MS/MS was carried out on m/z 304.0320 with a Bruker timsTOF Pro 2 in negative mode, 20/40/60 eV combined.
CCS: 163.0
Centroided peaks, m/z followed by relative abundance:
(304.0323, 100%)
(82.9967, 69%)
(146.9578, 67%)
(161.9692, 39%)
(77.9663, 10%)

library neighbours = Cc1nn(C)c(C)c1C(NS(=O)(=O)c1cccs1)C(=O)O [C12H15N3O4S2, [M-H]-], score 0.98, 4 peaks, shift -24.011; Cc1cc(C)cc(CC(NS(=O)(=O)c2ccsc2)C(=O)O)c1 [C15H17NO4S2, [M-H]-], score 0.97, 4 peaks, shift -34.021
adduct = [M-H]-
formula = C11H15NO5S2
smiles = O=C(O)C(NS(=O)(=O)c1cccs1)C1CCOCC1
